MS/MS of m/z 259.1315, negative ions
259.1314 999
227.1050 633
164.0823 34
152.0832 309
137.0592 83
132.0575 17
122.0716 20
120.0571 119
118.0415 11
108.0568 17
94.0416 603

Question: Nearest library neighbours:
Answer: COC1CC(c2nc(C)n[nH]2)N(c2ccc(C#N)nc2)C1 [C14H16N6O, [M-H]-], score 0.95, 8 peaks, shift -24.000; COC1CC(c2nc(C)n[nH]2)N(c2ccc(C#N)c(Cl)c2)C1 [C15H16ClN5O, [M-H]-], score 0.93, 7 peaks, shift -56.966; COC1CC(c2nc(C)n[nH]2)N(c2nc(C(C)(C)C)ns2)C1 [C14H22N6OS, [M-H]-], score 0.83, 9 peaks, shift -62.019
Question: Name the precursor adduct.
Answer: [M-H]-
Question: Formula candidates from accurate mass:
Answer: C12H16N6O (+0.8 ppm), C12H24N2S2 (+2.6 ppm), C11H21ClN4O (-6.2 ppm), C6H18F2N6O3 (-8.0 ppm); 14 CHNOPSFCl formulas within 10 ppm
Question: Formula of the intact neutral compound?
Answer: C12H16N6O
Question: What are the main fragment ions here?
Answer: 227.1050 C11H11N6-; 164.0823 C8H10N3O-; 152.0832 C7H10N3O-; 120.0571 C6H6N3-; 94.0416 C4H4N3-
Question: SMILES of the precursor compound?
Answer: c1(C)n[nH]c(C2CC(OC)CN2c2cnccn2)n1
Question: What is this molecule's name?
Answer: 2-[(2S,4R)-4-methoxy-2-(3-methyl-1H-1,2,4-triazol-5-yl)pyrrolidin-1-yl]pyrazine
Question: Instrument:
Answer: Bruker timsTOF Pro 2
Question: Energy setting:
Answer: 20 eV
Question: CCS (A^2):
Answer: 163.1
